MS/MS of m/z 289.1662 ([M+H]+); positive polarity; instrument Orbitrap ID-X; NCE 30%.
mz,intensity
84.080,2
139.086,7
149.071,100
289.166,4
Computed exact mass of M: 288.1586. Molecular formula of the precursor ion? C15H21N4O2+. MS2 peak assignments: 149.071 C8H9N2O+; 139.086 C7H11N2O+. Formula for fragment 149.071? C8H9N2O+. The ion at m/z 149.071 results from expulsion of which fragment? C7H12N2O. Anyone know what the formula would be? C15H20N4O2. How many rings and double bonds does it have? 8. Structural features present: amide; lactam; pyridine; piperazine. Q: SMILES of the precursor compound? CN(C)c1ccc(C(=O)N2CCN(C3CC3)C(=O)C2)cn1.
